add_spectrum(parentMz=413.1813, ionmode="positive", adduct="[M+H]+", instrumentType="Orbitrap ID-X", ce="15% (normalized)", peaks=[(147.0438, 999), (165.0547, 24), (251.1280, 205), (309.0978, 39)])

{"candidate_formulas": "C20H28O9 (+1.7 ppm), C12H23F3N10OS (+2.7 ppm), C26H30Cl2 (+3.8 ppm); 67 CHNOPSFCl formulas within 5 ppm", "formula": "C20H28O9", "precursor_ion": "C20H29O9+", "neutral_losses": "C6H10O5 (an anhydrohexose) to 251.1280", "rdbe": "7", "class": "Lipids and lipid-like molecules > Fatty Acyls > Fatty acyl glycosides", "np_class": "Shikimates and Phenylpropanoids; Phenylpropanoids (C6-C3); Cinnamic acids and derivatives", "smiles": "CC(CC(C)OC1OC(CO)C(O)C(O)C1O)OC(=O)C=Cc1ccc(O)cc1", "reported_from": "Vaccinium myrtillus"}
